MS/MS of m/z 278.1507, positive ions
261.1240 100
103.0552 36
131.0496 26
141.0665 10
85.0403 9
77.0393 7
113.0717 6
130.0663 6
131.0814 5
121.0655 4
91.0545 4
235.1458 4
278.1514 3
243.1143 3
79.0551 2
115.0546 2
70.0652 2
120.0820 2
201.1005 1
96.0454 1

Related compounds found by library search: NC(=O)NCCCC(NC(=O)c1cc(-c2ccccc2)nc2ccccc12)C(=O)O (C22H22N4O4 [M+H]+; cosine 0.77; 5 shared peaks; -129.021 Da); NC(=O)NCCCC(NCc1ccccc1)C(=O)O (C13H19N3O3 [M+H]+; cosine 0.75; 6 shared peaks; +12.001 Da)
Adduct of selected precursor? [M+H]+
Anyone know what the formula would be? C14H19N3O3
Write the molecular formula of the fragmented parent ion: C14H20N3O3+
Indicative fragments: 91.0545 = benzyl/tropylium, 77.0393 = phenyl
SMILES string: NC(=O)N1CCC(NC(=O)C(O)Cc2ccccc2)C1
Structure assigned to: 3-[(2S)-2-hydroxy-3-phenylpropanamido]pyrrolidine-1-carboxamide
MS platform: Bruker timsTOF Pro 2
Which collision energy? stepped 20/40/60 eV
Collision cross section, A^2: 162.1
